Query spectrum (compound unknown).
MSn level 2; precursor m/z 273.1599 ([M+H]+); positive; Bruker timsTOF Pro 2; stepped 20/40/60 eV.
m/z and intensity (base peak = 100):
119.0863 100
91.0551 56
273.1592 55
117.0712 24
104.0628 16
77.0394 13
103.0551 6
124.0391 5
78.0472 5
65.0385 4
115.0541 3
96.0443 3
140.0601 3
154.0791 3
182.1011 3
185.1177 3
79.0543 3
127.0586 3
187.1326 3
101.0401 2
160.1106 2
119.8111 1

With [M+H]+ as the ion type, we get M = 273.1599 - 1.0073 = 272.1526.
Q: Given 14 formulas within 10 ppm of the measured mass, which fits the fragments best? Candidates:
C16H20N2O2 +0.5 ppm, 94%
C9H20N8S -2.0 ppm, 89%
C13H21FN2O3 -3.7 ppm, 93%
C9H17FN8O +6.2 ppm, 94%
C14H19F3N2 +9.5 ppm, 90%
Coverage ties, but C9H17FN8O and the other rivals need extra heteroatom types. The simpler C16H20N2O2 is right (+0.5 ppm; RDBE 8).
Identify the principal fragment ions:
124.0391 C6H6NO2+, loss of C10H15N
119.0863 C9H11+, loss of C7H10N2O2
117.0712 C9H9+, loss of C7H12N2O2
115.0541 C9H7+, loss of C7H14N2O2
104.0628 C8H8+, loss of C8H13N2O2
103.0551 C8H7+, loss of C8H14N2O2
91.0551 C7H7+, loss of C9H14N2O2; benzyl/tropylium
78.0472 C6H6+, loss of C10H15N2O2
77.0394 C6H5+, loss of C10H16N2O2; phenyl
Cleavage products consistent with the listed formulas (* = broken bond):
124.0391 *C(=O)c1ocnc1CC
119.0863 *CCc1ccccc1C
117.0712 *CCc1ccccc1C
104.0628 *Cc1ccccc1C
Spectrum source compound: c1(C(=O)N(C)CCc2ccccc2C)ocnc1CC, C16H20N2O2.
